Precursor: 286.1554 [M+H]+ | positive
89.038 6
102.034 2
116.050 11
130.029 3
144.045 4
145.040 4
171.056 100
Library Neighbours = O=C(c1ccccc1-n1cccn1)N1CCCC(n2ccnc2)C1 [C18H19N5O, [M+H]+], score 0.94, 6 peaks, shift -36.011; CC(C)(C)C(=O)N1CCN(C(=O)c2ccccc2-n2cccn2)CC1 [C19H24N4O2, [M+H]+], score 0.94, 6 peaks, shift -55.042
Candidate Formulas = C16H19N3O2 (+1.4 ppm), C11H20ClN7 (+4.4 ppm), C14H24NO3P (-4.4 ppm), C9H24FN5S2 (+8.4 ppm), C10H24ClN3O4 (+9.1 ppm); 22 CHNOPSFCl formulas within 10 ppm
Formula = C16H19N3O2
Fragments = 171.056 C10H7N2O+; 144.045 C9H6NO+; 130.029 C8H4NO+; 116.050 C8H6N+; 89.038 C7H5+
Smiles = O=C(NCCC1CCCO1)c1ccccc1-n1cccn1
Instrument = Bruker timsTOF Pro 2
Collision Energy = stepped 20/40/60 eV
Ccs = 163.3
